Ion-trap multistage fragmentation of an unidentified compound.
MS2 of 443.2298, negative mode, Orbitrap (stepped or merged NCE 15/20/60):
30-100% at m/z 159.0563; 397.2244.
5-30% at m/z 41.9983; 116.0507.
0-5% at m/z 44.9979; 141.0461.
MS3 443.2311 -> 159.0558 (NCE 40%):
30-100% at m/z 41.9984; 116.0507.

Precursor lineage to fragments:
C23H31N4O5- -(C14H24N2O4)-> C9H7N2O-
Adduct	[M+HCOO]-
Formula	C22H30N4O3
Smiles	CC1(O)CCN(C2CCN(C(=O)CCNC(=O)c3cc4ccccc4[nH]3)CC2)C1
